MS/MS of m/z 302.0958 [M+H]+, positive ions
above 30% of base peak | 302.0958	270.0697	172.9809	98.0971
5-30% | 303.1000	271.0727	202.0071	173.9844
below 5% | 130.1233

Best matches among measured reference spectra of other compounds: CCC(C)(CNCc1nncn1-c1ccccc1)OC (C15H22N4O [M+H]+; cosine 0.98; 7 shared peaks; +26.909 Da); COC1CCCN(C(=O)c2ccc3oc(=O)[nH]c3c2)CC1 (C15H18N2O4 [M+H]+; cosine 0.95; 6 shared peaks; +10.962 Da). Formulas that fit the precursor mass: C14H17ClFNO3 (+1.4 ppm), C12H13F6NO (-5.3 ppm), C17H13F2NO2 (-9.7 ppm); 44 CHNOPSFCl formulas within 10 ppm. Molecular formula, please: C14H17ClFNO3. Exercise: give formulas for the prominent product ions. 270.0697 C13H14ClFNO2+; 202.0071 C8H6ClFNO2+; 172.9809 C7H3ClFO2+; 130.1233 C7H16NO+; 98.0971 C6H12N+. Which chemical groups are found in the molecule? amide; phenol; methoxy; benzene ring; piperidine; aryl fluoride; aryl chloride. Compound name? 2-chloro-6-fluoro-4-(3-methoxy-4-methylpiperidine-1-carbonyl)phenol. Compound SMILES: COC1CN(C(=O)c2cc(F)c(O)c(Cl)c2)CCC1C. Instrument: Bruker timsTOF Pro 2. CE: 20 eV. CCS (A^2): 165.2.
